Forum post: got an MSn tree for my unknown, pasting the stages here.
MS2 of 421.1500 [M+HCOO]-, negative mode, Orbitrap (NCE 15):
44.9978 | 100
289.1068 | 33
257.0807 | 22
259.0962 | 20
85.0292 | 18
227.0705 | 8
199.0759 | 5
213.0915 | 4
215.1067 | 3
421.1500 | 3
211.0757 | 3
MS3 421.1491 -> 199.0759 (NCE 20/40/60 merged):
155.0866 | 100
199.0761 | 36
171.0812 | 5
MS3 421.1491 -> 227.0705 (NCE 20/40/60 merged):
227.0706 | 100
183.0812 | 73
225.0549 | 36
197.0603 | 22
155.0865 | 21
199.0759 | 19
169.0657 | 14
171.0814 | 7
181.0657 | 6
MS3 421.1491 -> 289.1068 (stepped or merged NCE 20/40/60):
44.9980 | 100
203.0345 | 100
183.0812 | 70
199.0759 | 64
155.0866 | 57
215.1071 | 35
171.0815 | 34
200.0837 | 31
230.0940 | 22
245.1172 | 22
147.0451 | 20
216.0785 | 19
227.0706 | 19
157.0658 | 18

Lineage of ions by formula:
C21H25O9- -(C8H14O7)-> C13H11O2-
C21H25O9- -(C7H14O6)-> C14H11O3-
C21H25O9- -(C5H8O4)-> C16H17O5-
Question: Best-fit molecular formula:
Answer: C20H24O7
Question: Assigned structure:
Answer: C=C(C)C(=O)OC1C(C=O)=CCCC(CO)=CC2OC(=O)C(=C)C2C1OC
